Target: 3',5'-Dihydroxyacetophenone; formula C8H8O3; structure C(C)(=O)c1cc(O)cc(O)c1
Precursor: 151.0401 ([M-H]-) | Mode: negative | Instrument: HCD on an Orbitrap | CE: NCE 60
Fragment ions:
41.003 <100> C2HO-
55.018 <11>
65.039 <52> C5H5-
67.019 <5>
81.034 <3> C5H5O-
108.021 <2> C6H4O2-
109.029 <7> C6H5O2-
